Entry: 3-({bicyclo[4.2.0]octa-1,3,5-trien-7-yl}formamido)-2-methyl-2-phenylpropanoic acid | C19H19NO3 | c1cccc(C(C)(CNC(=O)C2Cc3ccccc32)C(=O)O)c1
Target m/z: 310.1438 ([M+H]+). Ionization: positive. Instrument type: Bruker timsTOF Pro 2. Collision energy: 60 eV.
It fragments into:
77.0391:324 79.0546:78 91.0546:281 102.0466:24 103.0550:999 105.0704:200 115.0546:351 117.0580:214 117.0704:157 118.0654:58 128.0500:58 128.0628:76 130.0664:78 132.0815:58 134.0963:33 146.0602:36 203.0861:58 204.0931:36
